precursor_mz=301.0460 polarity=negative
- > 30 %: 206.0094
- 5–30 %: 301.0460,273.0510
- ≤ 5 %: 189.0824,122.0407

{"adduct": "[M-H]-", "formula": "C12H12F2N2O3S", "fragments": "273.0510 C11H11F2N2O2S-, 206.0094 C7H6F2NO2S-", "groups": "sulfonamide; benzene ring", "smiles": "O=S(=O)(NCCc1cnoc1)c1ccc(C(F)F)cc1", "name": "4-(difluoromethyl)-N-[2-(1,2-oxazol-4-yl)ethyl]benzene-1-sulfonamide", "instrument": "Bruker timsTOF Pro 2", "collision_energy": "20 eV", "ccs": "232.6"}
